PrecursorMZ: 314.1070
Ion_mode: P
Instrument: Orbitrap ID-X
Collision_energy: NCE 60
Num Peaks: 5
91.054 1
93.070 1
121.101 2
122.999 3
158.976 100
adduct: [M+H]+
candidate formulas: C15H21ClNO2P (-0.4 ppm), C16H21Cl2NO (-0.9 ppm), C13H17FN3O3P (+1.8 ppm), C10H19NO10 (-3.7 ppm); 22 CHNOPSFCl formulas within 5 ppm
formula: C16H21Cl2NO
fragments: 158.976 C7H5Cl2+
smiles: O=C(CCC1CCCCC1)NCc1ccc(Cl)c(Cl)c1
